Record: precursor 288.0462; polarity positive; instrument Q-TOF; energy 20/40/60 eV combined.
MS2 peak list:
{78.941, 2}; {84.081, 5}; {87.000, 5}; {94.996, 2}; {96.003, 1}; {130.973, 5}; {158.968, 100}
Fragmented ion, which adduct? [M+H]+. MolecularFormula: C12H14ClNO3S. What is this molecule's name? 2-[1-(3-chloro-4-methylthiophen-2-yl)-N-cyclopropylformamido]propanoic acid. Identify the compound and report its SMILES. Cc1csc(C(=O)N(C2CC2)C(C)C(=O)O)c1Cl.
